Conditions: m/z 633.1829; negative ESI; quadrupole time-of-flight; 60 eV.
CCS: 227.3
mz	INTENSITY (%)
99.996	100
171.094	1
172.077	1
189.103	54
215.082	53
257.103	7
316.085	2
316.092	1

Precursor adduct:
[2M-H]-
State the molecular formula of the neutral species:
C14H15N5O2S
Report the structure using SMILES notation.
O=C(Nc1nncs1)NC(CO)Cc1c[nH]c2ccccc12
